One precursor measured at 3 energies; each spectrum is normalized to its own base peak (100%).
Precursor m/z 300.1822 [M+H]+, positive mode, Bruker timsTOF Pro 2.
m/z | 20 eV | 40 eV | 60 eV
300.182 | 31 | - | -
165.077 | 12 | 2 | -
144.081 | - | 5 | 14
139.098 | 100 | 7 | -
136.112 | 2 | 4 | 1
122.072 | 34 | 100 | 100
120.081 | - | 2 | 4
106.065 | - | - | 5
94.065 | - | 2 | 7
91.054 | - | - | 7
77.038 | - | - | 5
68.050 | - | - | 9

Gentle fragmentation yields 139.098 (C6H11N4+) as the main ion, while stronger fragmentation makes 122.072 (C6H8N3+) the main ion.
Q: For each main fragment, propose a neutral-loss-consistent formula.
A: 165.077 C7H9N4O+, 144.081 C10H10N+, 139.098 C6H11N4+, 122.072 C6H8N3+
Q: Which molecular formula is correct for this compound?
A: C16H21N5O
Q: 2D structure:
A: CC(C)c1ccccc1NC(=O)NC1CCCn2ncnc21
